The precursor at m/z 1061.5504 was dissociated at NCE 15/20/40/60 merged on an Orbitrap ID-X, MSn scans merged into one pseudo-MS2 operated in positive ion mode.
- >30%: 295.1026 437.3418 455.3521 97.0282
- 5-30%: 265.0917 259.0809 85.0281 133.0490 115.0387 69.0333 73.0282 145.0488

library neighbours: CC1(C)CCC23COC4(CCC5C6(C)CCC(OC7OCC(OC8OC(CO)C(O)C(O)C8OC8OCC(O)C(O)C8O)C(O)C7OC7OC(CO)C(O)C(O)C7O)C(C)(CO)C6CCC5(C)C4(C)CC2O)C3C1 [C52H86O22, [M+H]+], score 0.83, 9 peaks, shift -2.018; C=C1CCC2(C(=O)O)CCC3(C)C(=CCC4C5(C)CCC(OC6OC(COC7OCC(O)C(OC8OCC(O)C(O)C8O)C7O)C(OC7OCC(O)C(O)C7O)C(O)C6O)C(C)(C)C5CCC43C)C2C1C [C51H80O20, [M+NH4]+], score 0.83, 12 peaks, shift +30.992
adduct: [M+H]+
formula: C52H84O22
class: Lipids and lipid-like molecules > Prenol lipids
np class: Terpenoids > Triterpenoids
smiles: CC1(C=O)CCC23COC4(CCC5C6(C)CCC(OC7OCC(OC8OC(CO)C(O)C(O)C8OC8OCC(O)C(O)C8O)C(O)C7OC7OC(CO)C(O)C(O)C7O)C(C)(C)C6CCC5(C)C4(C)CC2O)C3C1
name: Ardisiacrispin A
main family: Primulaceae
